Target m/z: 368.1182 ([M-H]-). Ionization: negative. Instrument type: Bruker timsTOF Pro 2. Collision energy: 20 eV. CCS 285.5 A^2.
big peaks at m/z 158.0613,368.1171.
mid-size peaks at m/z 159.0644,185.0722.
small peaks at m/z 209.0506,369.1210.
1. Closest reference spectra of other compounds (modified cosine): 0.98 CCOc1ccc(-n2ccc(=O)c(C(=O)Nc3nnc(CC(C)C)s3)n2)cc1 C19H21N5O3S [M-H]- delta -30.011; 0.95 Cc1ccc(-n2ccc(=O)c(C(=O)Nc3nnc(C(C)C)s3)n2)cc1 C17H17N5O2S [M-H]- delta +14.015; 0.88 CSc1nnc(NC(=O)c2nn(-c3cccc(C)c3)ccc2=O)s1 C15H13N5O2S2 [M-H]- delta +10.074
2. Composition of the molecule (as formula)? C18H19N5O2S
3. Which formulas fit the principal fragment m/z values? 185.0722 C11H9N2O-
4. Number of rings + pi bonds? 12
5. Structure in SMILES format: Cc1ccc(-n2ccc(=O)c(C(=O)Nc3nnc(CC(C)C)s3)n2)cc1
6. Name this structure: 1-(4-methylphenyl)-N-[5-(2-methylpropyl)-1,3,4-thiadiazol-2-yl]-4-oxo-1,4-dihydropyridazine-3-carboxamide
